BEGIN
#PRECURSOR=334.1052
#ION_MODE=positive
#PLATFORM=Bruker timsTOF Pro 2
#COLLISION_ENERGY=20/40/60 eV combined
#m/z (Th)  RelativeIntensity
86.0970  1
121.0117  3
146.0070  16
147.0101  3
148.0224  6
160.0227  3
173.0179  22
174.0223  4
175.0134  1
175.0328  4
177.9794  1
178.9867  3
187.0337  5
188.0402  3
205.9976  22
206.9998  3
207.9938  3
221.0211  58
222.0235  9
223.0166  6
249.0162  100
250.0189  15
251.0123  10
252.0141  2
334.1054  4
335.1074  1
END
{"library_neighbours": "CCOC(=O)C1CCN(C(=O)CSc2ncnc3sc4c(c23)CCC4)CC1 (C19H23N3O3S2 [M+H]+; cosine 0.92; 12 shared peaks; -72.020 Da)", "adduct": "[M+H]+", "formula": "C16H19N3OS2", "precursor_ion": "C16H20N3OS2+", "smiles": "CCN(C(=O)CSc1ncnc2sc3c(c12)CCC3)C1CC1"}
